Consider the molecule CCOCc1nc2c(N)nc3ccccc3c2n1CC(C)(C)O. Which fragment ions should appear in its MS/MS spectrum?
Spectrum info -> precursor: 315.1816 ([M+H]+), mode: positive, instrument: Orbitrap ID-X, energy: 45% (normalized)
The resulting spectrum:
peak_mz	Relative intensity
315.182	15
269.140	13
254.116	3
253.109	2
251.130	87
239.130	2
236.106	14
235.099	2
209.082	2
197.082	100
